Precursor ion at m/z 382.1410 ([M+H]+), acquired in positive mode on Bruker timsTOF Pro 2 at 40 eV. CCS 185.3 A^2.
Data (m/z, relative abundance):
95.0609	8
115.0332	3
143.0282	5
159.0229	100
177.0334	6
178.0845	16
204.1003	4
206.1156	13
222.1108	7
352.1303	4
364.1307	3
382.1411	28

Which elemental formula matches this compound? C15H22F3N3O3S. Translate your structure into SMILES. Cc1nc(S(=O)(=O)N2CCC(C(F)(F)F)C3(CCOCC3)C2)cn1C.
